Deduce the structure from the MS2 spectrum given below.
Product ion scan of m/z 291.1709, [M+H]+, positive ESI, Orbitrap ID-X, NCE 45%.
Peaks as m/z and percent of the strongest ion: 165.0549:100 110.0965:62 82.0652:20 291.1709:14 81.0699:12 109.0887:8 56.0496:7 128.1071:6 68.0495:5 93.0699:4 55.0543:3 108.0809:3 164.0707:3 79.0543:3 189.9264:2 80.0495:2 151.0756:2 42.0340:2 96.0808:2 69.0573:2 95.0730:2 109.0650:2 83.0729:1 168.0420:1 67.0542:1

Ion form [M+H]+; neutral M computed as 291.1709 - 1.0073 = 290.1636.
Candidates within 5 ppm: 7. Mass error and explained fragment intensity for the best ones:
C9H22N8OS -0.4 ppm, 58%
C13H23FN2O4 -1.9 ppm, 58%
C16H22N2O3 +2.0 ppm, 99%
C14H24F2N2S +2.7 ppm, 94%
C11H23ClN6O +5.0 ppm, 58%
Result: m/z 164.0707 explained (C9H10NO2+, C16H22N2O3); not explained (C14H24F2N2S).
Fragment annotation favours C16H22N2O3, with a +2.0 ppm error and RDBE of 7.
Product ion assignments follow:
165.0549 C9H9O3+, loss of C7H14N2
110.0965 C7H12N+, loss of C9H11NO3
109.0887 C7H11N+, loss of C9H12NO3
82.0652 C5H8N+, loss of C11H15NO3
81.0699 C6H9+, loss of C10H14N2O3
The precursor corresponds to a C16H22N2O3 species with structure COc1ccc(OC)c(C(=O)NC2CN3CCC2CC3)c1.
